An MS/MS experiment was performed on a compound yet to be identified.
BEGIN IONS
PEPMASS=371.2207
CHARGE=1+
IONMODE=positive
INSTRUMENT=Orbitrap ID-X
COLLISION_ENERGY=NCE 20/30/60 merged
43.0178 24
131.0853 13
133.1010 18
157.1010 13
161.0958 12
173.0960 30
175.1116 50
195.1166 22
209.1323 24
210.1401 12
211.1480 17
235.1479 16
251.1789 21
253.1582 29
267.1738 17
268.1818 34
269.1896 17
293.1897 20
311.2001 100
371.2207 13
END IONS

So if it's [M+H]+, the molecule itself is 371.2207 - 1.0073 = 370.2134 Da.
Tolerance 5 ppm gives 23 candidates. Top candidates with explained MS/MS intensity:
C17H31N4O3P +0.1 ppm, 87%
C16H27FN6O3 +1.5 ppm, 87%
C23H30O4 -2.7 ppm, 100%
Scoring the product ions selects C23H30O4 (mass error -2.7 ppm, RDBE 9).
Interpretation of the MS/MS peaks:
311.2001 C21H27O2+, loss of acetic acid (C2H4O2)
268.1818 C19H24O+, loss of C4H7O3
253.1582 C18H21O+, loss of C5H10O3
251.1789 C19H23+, loss of C4H8O4
209.1323 C16H17+, loss of C7H14O4
195.1166 C15H15+, loss of C8H16O4
175.1116 C12H15O+, loss of C11H16O3
173.0960 C12H13O+, loss of C11H18O3
43.0178 C2H3O+, loss of C21H28O3
Substructures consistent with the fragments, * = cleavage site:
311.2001 *C1(C(C)=O)CCC2C3C=C(C)C4=CC(=O)CCC4C3CCC21C
268.1818 *C1(*)CCC2C3C=C(C)C4=CC(=O)CCC4C3CCC21C
253.1582 *CCC1C2C=C(C)C3=CC(=O)CCC3C2CCC1(*)C
175.1116 *CC1C(*)C=C(C)C2=CC(=O)CCC21
Assigned: Nomegestrol acetate / C23H30O4 / CC(=O)OC1(C(C)=O)CCC2C3C=C(C)C4=CC(=O)CCC4C3CCC21C
Is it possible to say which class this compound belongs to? Pregnane steroids
